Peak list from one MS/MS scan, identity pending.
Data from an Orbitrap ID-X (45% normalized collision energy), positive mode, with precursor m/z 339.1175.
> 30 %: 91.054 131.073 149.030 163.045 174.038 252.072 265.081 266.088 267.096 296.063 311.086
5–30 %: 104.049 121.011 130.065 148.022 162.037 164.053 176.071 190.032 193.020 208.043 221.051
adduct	[M+H]+
formula	C19H18N2O2S
class	Organonitrogen compounds / Amines
name	Neuropathiazol
smiles	CCOC(=O)c1ccc(N(C)c2csc(-c3ccccc3)n2)cc1
